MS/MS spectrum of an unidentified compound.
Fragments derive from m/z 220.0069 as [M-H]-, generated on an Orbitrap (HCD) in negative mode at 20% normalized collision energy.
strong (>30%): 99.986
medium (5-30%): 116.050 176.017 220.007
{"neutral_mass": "221.0147", "formula": "C10H7NO3S", "smiles": "O=C(O)c1cccc(Oc2nccs2)c1"}
